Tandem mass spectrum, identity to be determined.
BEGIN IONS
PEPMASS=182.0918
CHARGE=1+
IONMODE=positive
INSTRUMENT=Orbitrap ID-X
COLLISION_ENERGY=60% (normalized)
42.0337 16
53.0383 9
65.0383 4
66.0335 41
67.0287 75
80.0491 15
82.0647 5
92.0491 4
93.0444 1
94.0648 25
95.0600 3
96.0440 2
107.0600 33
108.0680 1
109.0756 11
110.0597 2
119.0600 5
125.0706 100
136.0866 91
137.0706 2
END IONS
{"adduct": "[M+H]+", "precursor_ion": "C8H12N3O2+", "neutral_losses": "CH2O2 (formic acid (or H2O + CO)) to 136.0866, C2H5NO2 (glycine) to 107.0600", "formula": "C8H11N3O2", "smiles": "Cc1cc(C)nc(NCC(=O)O)n1"}
